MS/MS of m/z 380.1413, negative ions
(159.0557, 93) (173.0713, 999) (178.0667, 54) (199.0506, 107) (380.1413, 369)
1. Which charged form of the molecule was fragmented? [M-H]-
2. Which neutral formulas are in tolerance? C21H20FN3O3 (-0.8 ppm), C16H23F4N3OS (-3.2 ppm), C16H29ClNO5P (+3.6 ppm), C19H20ClN7 (+4.5 ppm), C13H27N5O4S2 (-4.9 ppm); 47 CHNOPSFCl formulas within 5 ppm
3. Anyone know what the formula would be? C21H20FN3O3
4. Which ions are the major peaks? 199.0506 C11H7N2O2-, 173.0713 C10H9N2O-, 159.0557 C9H7N2O-
5. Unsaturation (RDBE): 13
6. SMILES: COc1cc2c(cc1F)CCC2NC(=O)Cn1c(C)nc2ccccc2c1=O
7. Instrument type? Orbitrap ID-X
8. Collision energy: NCE 20
